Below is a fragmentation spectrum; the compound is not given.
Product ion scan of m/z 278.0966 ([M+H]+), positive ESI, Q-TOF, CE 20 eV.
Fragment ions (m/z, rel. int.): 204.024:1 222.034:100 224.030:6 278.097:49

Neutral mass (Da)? 277.0885
Q: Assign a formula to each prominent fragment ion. 222.034 C9H8N3O2S+
Deduce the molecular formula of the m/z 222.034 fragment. C9H8N3O2S+
Elemental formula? C13H15N3O2S
SMILES: CC(C)(C)n1cc(C=Cc2ncc(C(=O)O)s2)cn1
Annotated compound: 2-[2-(1-tert-butyl-1H-pyrazol-4-yl)ethenyl]-1,3-thiazole-5-carboxylic acid
